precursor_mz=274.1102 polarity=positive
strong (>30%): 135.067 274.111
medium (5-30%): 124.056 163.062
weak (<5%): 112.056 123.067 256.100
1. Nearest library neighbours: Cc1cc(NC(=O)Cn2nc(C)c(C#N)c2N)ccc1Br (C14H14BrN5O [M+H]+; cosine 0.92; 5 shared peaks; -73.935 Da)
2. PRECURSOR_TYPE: [M+H]+
3. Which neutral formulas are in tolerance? C13H12FN5O (+1.2 ppm), C9H20FNO5S (-6.2 ppm), C9H21Cl2N3O2 (+6.7 ppm), C13H15N5S (-6.9 ppm); 24 CHNOPSFCl formulas within 10 ppm
4. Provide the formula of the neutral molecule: C13H12FN5O
5. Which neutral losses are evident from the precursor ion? H2O (water) to 256.100
6. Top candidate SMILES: Cc1nn(CC(=O)Nc2ccc(F)cc2)c(N)c1C#N
7. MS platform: Bruker timsTOF Pro 2
8. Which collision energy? 20 eV
9. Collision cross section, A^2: 166.1
